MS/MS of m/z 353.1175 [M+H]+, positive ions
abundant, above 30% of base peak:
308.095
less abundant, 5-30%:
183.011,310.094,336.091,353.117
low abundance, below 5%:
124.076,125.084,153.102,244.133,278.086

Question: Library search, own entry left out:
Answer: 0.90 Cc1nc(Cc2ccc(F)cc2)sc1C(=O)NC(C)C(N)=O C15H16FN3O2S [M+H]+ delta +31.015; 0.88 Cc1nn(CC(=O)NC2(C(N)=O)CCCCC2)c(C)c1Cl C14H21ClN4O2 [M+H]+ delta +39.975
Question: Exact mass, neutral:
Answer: 352.1093
Question: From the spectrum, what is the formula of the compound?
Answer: C16H20N2O5S
Question: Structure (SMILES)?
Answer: NC(=O)C12CCOCC1CN(S(=O)(=O)c1cccc3c1OCC3)C2
Question: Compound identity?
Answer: (3aR,7aR)-2-(2,3-dihydro-1-benzofuran-7-sulfonyl)-octahydropyrano[3,4-c]pyrrole-7a-carboxamide
Question: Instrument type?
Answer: Bruker timsTOF Pro 2
Question: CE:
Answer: 20 eV
Question: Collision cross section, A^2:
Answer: 173.1
